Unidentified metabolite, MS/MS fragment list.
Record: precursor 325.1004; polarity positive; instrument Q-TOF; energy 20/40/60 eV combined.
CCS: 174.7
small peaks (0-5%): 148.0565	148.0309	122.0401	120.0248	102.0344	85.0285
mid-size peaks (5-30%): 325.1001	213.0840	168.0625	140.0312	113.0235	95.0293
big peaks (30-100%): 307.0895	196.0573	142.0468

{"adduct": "[M+H]+", "formula": "C15H14F2N2O4", "smiles": "C1(=O)C(NC(=O)C2CC2C(=O)O)CCN1c1c(F)cccc1F"}
